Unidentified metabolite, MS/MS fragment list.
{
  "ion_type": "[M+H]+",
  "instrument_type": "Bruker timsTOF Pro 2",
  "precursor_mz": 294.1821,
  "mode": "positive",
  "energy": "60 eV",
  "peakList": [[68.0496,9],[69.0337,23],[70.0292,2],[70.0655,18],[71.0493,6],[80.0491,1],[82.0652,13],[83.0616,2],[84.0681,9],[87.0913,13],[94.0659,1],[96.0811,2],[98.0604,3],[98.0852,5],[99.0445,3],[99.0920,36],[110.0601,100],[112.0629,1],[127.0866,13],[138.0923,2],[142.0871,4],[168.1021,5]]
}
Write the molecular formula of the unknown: C15H23N3O3. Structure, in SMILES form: c1(CN2CCN(C(=O)C3CCOC3)CC2)nc(C)c(C)o1.
